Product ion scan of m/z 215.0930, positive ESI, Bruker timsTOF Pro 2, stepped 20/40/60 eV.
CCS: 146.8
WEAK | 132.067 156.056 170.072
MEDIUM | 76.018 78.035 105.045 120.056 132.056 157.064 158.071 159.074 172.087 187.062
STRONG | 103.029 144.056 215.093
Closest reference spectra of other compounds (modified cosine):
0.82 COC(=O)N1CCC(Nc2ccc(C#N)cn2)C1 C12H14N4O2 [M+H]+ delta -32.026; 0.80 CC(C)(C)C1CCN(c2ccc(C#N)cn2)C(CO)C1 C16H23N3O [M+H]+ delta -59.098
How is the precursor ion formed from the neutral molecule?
[M+H-CH3OH]+
Which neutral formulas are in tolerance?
C12H14N4O2 (+1.1 ppm), C9H18ClF3N2 (+3.6 ppm), C7H15ClN8 (+4.5 ppm), C7H14F4N4O (+6.4 ppm), C11H19ClN2O2 (-6.4 ppm); 11 CHNOPSFCl formulas within 10 ppm
Molecular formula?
C12H14N4O2
Peak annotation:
187.062 C9H7N4O+; 172.087 C10H10N3+; 144.056 C8H6N3+; 132.056 C7H6N3+; 103.029 C6H3N2+
Contained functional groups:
methoxy; nitrile; carbamate; pyridine; pyrrolidine
Canonical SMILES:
C1C(Nc2ncccc2C#N)CCN1C(=O)OC
